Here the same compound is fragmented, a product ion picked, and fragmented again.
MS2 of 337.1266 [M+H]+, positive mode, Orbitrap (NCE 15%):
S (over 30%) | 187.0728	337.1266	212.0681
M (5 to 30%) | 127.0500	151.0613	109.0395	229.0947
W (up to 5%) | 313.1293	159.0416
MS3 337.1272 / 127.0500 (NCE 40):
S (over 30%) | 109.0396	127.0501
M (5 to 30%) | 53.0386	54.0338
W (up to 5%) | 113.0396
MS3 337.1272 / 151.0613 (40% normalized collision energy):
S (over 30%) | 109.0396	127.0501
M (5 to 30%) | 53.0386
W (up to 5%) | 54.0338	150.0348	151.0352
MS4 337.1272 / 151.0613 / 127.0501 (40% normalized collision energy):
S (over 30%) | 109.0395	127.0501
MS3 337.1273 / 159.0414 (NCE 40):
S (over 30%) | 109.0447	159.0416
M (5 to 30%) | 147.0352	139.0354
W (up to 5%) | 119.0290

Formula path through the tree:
C16H16F3N4O+, minus C10H9F3 gives C6H7N4O+
- Provide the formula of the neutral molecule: C16H15F3N4O
- Identify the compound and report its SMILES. Cc1cc(-c2nc(C(C)(C)c3cccc(C(F)(F)F)c3)no2)n[nH]1
- Name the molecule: 5-(5-methyl-1H-pyrazol-3-yl)-3-{2-[3-(trifluoromethyl)phenyl]propan-2-yl}-1,2,4-oxadiazole
